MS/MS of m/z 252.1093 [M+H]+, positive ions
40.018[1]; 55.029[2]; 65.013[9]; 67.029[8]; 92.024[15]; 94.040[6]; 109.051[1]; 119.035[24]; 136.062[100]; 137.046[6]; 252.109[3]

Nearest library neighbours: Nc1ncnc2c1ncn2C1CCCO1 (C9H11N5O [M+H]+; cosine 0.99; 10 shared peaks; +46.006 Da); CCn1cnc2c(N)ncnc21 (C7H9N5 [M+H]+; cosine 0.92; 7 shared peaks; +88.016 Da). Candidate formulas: C10H13N5O3 (+0.7 ppm), C10H21NO2S2 (+2.6 ppm), C7H14FN5O4 (-3.8 ppm); 4 CHNOPSFCl formulas within 5 ppm. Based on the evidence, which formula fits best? C10H13N5O3. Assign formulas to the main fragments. 136.062 C5H6N5+; 119.035 C5H3N4+. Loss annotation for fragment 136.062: C5H8O3. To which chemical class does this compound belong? 5-deoxyribonucleosides. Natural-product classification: Carbohydrates / Nucleosides. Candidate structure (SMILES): CC1OC(n2cnc3c(N)ncnc32)C(O)C1O. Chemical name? 5'-deoxyadenosine. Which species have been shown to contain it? Escherichia coli. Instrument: Orbitrap ID-X, MSn scans merged into one pseudo-MS2. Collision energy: stepped or merged NCE 15/20/40/60.
